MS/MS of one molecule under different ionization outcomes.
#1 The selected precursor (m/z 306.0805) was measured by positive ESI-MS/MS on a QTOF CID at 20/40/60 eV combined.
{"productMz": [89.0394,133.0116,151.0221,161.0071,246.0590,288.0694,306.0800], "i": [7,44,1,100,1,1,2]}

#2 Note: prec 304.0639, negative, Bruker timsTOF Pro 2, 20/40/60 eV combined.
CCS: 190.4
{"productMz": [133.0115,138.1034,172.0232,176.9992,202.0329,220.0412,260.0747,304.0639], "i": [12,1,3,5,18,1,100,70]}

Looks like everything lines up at 305.0732 from 306.0805 as [M+H]+, 305.0712 from 304.0639 as [M-H]- neutral.
FORMULA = C15H15NO4S
FRAGMENTS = from the [M-H]- precursor, 260.0747 C14H14NO2S-, 202.0329 C11H8NOS-, 172.0232 C10H6NS-, 133.0115 C8H5S-
SMILES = O=C(O)CC1COCCN1C(=O)c1ccc2sccc2c1
